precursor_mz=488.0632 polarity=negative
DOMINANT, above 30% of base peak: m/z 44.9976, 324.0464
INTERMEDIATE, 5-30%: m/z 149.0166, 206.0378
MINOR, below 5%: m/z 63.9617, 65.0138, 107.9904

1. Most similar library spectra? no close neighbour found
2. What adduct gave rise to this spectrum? [M+HCOO]-
3. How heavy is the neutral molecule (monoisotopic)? 443.0643
4. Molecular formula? C17H21N3O5S3
5. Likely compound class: Carboxylic acids and derivatives / Carboxylic acid derivatives
6. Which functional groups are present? amide, sulfone, thiophene, pyrazole
7. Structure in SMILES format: CN(C(=O)c1cc(-c2cccs2)n(C2CCS(=O)(=O)C2)n1)C1CCS(=O)(=O)C1
8. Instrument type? Orbitrap ID-X
9. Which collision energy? merged NCE 15/20/60
